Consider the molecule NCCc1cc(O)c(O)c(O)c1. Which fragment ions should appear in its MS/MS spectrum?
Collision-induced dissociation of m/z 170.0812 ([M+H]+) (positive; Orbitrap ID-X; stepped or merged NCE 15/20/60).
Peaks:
- W (≤ 5 %): 77.0382 [C6H5+] 170.0812 [C8H12NO3+]
- M (5–30 %): 79.0538 [C6H7+] 95.0487 [C6H7O+] 107.0487 [C7H7O+] 135.0438 [C8H7O2+]
- S (> 30 %): 153.0545 [C8H9O3+]
